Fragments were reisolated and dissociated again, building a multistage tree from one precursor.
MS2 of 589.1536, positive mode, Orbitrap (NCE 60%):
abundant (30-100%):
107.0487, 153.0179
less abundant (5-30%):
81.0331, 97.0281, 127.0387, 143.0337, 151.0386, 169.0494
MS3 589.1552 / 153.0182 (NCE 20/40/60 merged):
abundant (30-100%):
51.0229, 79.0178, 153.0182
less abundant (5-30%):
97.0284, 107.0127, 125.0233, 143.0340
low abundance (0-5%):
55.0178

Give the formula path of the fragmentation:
C28H29O14+, minus C21H24O10 gives C7H5O4+
adduct: [M+H]+
formula: C28H28O14
smiles: O=C(OCC1OC(Oc2cc(O)c(C(=O)CCc3ccc(O)cc3)c(O)c2)C(O)C(O)C1O)c1cc(O)c(O)c(O)c1
